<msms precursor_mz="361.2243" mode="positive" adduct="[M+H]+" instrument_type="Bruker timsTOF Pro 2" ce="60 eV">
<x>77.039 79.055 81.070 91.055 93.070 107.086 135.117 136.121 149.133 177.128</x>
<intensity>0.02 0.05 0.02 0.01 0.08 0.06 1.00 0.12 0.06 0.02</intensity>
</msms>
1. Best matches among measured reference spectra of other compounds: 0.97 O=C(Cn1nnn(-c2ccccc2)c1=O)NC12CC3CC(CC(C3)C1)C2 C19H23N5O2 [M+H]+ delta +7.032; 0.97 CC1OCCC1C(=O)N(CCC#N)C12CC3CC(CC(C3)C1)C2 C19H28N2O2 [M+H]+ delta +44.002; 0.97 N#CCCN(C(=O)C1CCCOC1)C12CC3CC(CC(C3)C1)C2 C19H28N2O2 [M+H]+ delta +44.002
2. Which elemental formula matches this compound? C19H28N4O3
3. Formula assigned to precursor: C19H29N4O3+
4. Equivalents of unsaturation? 8
5. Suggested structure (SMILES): C(=O)(CC12CC3CC(CC(C3)C1)C2)NCC(=O)NC(C)c1nc(C)no1
